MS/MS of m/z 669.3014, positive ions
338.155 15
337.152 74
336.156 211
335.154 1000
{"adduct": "[2M+H]+", "neutral_mass": "334.1463", "formula": "C16H22N4O2S", "instrument": "Bruker timsTOF Pro 2", "collision_energy": "20 eV", "ccs": "235.3"}
